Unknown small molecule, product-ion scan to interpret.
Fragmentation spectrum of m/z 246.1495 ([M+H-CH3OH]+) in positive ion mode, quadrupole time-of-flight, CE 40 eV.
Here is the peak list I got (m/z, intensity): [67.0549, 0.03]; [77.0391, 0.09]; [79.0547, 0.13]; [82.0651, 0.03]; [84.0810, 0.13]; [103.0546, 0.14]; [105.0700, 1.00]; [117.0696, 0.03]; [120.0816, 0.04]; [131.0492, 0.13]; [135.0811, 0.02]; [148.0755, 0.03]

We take [M+H-CH3OH]+, so the intact neutral weighs 246.1495 + 31.0189 = 277.1684 Da.
9 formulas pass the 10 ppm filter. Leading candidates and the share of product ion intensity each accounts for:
C16H23NO3 +2.3 ppm, 100%
C10H24N5O2P +6.0 ppm, 81%
C9H20FN7O2 +7.9 ppm, 92%
Fragment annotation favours C16H23NO3, with a +2.3 ppm error and RDBE of 6.
Main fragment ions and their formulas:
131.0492 C9H7O+, loss of C6H13NO
105.0700 C8H9+, loss of C7H11NO2
103.0546 C8H7+, loss of C7H13NO2
84.0810 C5H10N+, loss of C10H10O2
79.0547 C6H7+, loss of C9H13NO2
Result: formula C16H23NO3, SMILES COCc1cccc(CC(=O)NC2CCC2COC)c1
Because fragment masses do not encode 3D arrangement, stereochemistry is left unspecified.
